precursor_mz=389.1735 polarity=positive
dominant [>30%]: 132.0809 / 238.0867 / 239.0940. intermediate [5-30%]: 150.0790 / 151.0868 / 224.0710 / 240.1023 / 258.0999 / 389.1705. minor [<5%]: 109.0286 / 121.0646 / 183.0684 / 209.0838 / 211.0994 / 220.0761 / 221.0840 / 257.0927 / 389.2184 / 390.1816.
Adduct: [M]+
Candidate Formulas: C23H23N3O3 (+0.3 ppm), C15H33ClFN3OS2 (+0.7 ppm), C13H30ClFN5O3P (-4.7 ppm); 45 CHNOPSFCl formulas within 5 ppm
Formula: C23H23N3O3
Fragments: 258.0999 C14H14N2O3+, 239.0940 C15H13NO2+, 238.0867 C15H12NO2+, 151.0868 C8H11N2O+, 132.0809 C9H10N+
Smiles: O=C(Nc1ccc(NC(C)=O)cc1)c1ccoc1CN1c2ccccc2CC1C
Instrument: Orbitrap ID-X
Collision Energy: NCE 15%
